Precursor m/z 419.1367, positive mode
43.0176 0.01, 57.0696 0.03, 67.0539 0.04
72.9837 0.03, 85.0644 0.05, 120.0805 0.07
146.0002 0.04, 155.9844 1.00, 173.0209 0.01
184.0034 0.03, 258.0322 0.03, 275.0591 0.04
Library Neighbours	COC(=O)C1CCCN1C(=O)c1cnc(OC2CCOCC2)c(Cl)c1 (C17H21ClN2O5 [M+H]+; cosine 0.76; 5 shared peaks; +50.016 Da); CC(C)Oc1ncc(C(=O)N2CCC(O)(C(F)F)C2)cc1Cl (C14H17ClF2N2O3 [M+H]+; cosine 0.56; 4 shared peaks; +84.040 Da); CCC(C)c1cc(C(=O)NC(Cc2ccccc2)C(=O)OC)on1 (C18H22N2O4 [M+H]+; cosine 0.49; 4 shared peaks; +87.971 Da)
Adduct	[M+H]+
Formula	C21H23ClN2O5
Fragments	155.9844 C6H3ClNO2+, 120.0805 C8H10N+, 85.0644 C5H9O+
Diagnostic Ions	120.0805 = phenylalanine immonium, 57.0696 = butyl cation
Rdbe	11
Groups	ester; amide; methoxy; benzene ring; pyridine; aryl chloride
Smiles	COC(=O)C(Cc1ccccc1)NC(=O)c1cnc(OC2CCOCC2)c(Cl)c1
Instrument	Orbitrap ID-X
Collision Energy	60% (normalized)
